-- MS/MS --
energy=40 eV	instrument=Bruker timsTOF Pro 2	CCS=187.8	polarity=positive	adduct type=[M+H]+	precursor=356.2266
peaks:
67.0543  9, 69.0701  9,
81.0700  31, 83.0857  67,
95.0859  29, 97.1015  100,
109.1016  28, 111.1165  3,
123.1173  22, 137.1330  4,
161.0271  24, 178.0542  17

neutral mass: 355.2181
formula: C19H33NO3S
groups: amide; sulfone
name: N-({[1,1'-bi(cyclohexane)]-1-yl}methyl)-1,1-dioxo-1lambda6-thiane-2-carboxamide
smiles: O=C(NCC1(C2CCCCC2)CCCCC1)C1CCCCS1(=O)=O
